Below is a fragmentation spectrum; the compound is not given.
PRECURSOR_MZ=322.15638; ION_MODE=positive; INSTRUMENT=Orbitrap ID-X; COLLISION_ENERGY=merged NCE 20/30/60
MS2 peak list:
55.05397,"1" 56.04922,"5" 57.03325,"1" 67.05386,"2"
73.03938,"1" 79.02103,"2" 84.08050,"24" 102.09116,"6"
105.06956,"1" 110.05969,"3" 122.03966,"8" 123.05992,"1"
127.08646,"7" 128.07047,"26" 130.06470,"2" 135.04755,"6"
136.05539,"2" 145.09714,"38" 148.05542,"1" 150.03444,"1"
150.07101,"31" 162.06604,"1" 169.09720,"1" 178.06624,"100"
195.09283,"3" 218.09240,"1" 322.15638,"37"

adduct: [M+H]+
precursor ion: C16H21FN3O3+
formula: C16H20FN3O3
rdbe: 8
groups: lactam; alcohol; urea; benzene ring; piperidine; aryl fluoride
smiles: O=C(NC1CC(=O)N(c2cccc(F)c2)C1)N1CCC(O)CC1
